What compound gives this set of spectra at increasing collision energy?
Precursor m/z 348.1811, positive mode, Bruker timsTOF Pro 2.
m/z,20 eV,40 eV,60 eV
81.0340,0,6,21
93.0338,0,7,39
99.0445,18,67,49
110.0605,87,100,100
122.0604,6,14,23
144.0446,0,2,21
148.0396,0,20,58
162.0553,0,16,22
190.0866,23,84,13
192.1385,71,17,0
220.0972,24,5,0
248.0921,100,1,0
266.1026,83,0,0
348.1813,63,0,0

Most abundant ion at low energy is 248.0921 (C13H14NO4+); at high energy it is 110.0605 (C6H8NO+).
Q: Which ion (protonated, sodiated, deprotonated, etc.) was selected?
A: [M+H]+
Q: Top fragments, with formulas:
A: 266.1026 C13H16NO5+, 248.0921 C13H14NO4+, 220.0972 C12H14NO3+, 192.1385 C12H18NO+, 190.0866 C11H12NO2+, 162.0553 C9H8NO2+, 148.0396 C8H6NO2+, 144.0446 C9H6NO+
Q: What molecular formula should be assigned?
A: C19H25NO5
Q: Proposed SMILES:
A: O=C(O)C1(C(=O)Nc2cccc(OC3CCCCC3)c2)CCOCC1
